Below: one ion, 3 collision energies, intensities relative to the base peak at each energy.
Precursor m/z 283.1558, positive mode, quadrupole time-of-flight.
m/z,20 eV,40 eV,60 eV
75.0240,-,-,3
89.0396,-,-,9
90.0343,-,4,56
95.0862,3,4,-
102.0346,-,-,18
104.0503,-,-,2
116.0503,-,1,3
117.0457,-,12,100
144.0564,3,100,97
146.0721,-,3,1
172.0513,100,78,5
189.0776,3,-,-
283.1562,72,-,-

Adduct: [M+H]+
Formula: C16H18N4O
Name: 5-[3-(2-cyclopropylpyrrolidine-1-carbonyl)phenyl]-1H-1,2,4-triazole
Smiles: O=C(c1cccc(-c2ncn[nH]2)c1)N1CCCC1C1CC1
